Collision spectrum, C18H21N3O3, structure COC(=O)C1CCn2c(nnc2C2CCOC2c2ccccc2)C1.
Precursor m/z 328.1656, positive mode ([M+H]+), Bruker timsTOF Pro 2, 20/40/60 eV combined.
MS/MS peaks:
strong (>30%): 328.167 [C18H22N3O3+]
medium (5-30%): 162.103 [C9H12N3+] 222.124 [C11H16N3O2+]
weak (<5%): 78.035 91.055 [C7H7+] 95.061 122.072 [C6H8N3+] 134.072 [C7H8N3+] 148.087 [C8H10N3+] 160.087 [C9H10N3+] 208.108 [C10H14N3O2+] 298.155 [C17H20N3O2+]
